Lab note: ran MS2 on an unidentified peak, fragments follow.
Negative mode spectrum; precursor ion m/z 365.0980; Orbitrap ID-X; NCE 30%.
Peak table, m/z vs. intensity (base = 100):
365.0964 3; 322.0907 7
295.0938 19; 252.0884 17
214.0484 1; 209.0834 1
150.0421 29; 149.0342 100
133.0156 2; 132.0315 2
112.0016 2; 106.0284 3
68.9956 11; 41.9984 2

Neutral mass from [M-H]-: 365.0980 + 1.0073 = 366.1053 Da.
Neutral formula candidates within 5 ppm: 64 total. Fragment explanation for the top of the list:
C10H19N6O7P 0.0 ppm, 94%
C15H13F3N6O2 +0.2 ppm, 100%
C15H21F3N2OS2 +1.5 ppm, 97%
C13H18N8OS2 +2.1 ppm, 94%
Tie-break: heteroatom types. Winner C15H13F3N6O2 (+0.2 ppm, RDBE 11); runner-up C15H21F3N2OS2 needs more element kinds.
Diagnostic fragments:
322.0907 C14H11F3N5O-, loss of isocyanic acid (CHNO)
295.0938 C14H11N6O2-, loss of CHF3
252.0884 C13H10N5O-, loss of C2H2F3NO
150.0421 C5H4N5O-, loss of C10H8F3NO
149.0342 C5H3N5O-, loss of C10H9F3NO
106.0284 C4H2N4-, loss of C11H10F3N2O2
68.9956 CF3-, loss of C14H12N6O2
Rough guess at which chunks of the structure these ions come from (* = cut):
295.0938 *C(=O)NCc1ccc(COc2nc(N)nc3nc[nH]c23)cc1
252.0884 *Cc1ccc(COc2nc(N)nc3nc[nH]c23)cc1
150.0421 *Oc1nc(N)nc2nc[nH]c12
149.0342 *Oc1nc(N)nc2nc[nH]c12
ID: C(F)(F)(F)C(=O)NCc1ccc(COc2nc(N)nc3nc[nH]c23)cc1  FORMULA: C15H13F3N6O2
